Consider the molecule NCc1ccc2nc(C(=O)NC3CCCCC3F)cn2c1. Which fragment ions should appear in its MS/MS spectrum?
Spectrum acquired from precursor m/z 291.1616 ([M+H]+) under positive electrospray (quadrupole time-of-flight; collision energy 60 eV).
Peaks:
78.035 39
92.050 100 C6H6N+
102.034 19 C7H4N+
117.045 19 C7H5N2+
118.053 20
119.061 94 C7H7N2+
129.045 24 C8H5N2+
130.053 36 C8H6N2+
145.040 24 C8H5N2O+
146.072 25 C8H8N3+
158.048 22 C9H6N2O+
174.067 84 C9H8N3O+
CCS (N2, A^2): 175.2
